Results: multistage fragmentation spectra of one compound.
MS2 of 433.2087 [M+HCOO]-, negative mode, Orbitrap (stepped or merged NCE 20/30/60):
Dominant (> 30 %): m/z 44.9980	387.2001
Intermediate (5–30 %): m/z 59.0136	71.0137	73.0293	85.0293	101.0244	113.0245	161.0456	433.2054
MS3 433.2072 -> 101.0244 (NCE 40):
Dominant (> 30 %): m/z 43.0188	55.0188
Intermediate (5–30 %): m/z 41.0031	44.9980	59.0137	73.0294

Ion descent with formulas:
C20H33O10- -(C16H28O7)-> C4H5O3-
1. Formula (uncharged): C19H32O8
2. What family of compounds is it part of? Lipids and lipid-like molecules > Prenol lipids > Terpene glycosides
3. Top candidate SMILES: CC(=O)CCC1=C(C)C(OC2OC(CO)C(O)C(O)C2O)C(O)CC1(C)C
